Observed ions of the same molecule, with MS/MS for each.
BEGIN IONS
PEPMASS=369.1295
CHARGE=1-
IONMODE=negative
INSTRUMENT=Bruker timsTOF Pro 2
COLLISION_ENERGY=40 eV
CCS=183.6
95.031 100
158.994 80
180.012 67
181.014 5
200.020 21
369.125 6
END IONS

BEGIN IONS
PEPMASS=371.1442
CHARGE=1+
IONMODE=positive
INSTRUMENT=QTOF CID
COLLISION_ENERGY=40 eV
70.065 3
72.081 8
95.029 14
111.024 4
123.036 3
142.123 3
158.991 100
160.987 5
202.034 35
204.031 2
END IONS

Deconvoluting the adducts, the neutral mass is 370.1368 from 369.1295 as [M-H]-; 370.1369 from 371.1442 as [M+H]+.
FORMULA: C17H23FN2O4S
FRAGMENTS: from the [M-H]- precursor, 200.020 C8H7FNO2S-; 180.012 C8H6NO2S-; 95.031 C6H4F-
SMILES: CC(NS(=O)(=O)c1ccccc1F)C(=O)N(CC1CCOC1)C1CC1
